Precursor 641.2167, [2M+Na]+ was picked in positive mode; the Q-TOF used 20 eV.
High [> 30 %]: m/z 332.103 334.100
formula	C16H20ClNO3
